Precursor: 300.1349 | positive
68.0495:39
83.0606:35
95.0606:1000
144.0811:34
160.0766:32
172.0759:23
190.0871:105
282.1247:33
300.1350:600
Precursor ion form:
[M+H]+
Formula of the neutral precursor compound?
C16H17N3O3
Deduced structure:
Cc1cnn(CC(=O)Nc2ccc(C3CC3C(=O)O)cc2)c1
Instrument:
Bruker timsTOF Pro 2
CE:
20/40/60 eV combined
Collision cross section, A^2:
179.8
